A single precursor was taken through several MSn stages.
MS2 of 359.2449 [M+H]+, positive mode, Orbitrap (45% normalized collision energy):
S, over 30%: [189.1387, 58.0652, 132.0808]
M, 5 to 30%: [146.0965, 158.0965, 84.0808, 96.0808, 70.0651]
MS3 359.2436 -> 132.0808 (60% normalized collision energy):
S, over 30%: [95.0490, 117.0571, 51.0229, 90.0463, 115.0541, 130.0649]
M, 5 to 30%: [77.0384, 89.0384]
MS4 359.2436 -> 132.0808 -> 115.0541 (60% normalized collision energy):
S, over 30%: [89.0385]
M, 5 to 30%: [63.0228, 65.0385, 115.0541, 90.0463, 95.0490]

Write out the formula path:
C20H31N4O2+ -(C11H21N3O2)-> C9H10N+ -(H3N)-> C9H7+
Q: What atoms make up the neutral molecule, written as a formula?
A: C20H30N4O2
Q: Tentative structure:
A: CC(=O)NC1CCCN(C(=O)CN2CCCN(c3ccccc3)CC2)C1
